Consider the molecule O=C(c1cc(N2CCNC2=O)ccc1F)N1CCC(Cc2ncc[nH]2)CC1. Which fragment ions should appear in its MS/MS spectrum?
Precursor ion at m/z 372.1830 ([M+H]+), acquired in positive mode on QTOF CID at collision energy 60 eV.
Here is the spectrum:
mz,intensity,formula
179.0622,100,C9H8FN2O+
207.0571,52,C10H8FN2O2+
109.0454,44,C7H6F+
123.0485,24,C7H6FN+
136.0561,22,C8H7FN+
152.0512,11,C8H7FNO+
151.0673,9,C8H8FN2+
124.0200,9,
Ion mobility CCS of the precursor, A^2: 184.6
